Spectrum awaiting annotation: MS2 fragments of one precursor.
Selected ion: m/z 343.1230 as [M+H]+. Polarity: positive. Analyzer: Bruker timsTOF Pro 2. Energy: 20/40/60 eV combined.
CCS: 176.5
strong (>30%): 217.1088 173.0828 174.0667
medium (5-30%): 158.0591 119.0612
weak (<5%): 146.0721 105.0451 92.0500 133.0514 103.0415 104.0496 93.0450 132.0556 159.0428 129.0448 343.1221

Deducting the [M+H]+ adduct from the precursor gives 343.1230 - 1.0073 = 342.1157 Da.
Accurate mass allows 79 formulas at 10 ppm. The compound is C17H18N4O2S (+2.0 ppm, 11 rings plus double bonds).
Annotated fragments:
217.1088 C11H13N4O+, loss of C6H6OS
174.0667 C9H8N3O+, loss of C8H11NOS
173.0828 C9H9N4+, loss of C8H10O2S
146.0721 C8H8N3+, loss of C9H11NO2S
Observed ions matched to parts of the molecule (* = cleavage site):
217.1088 *CCNC(=O)c1cnn(C)c1-n1cccc1
174.0667 *C(=O)c1cnn(C)c1-n1cccc1
146.0721 *c1cnn(C)c1-n1cccc1
Correct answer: Cn1ncc(C(=O)NCCS(=O)c2ccccc2)c1-n1cccc1 with formula C17H18N4O2S
